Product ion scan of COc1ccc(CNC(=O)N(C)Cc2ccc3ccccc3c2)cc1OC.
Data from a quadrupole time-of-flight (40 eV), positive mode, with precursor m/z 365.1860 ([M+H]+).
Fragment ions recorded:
strong (>30%): 141.071 151.076
medium (5-30%): 107.050
weak (<5%): 108.057 198.092
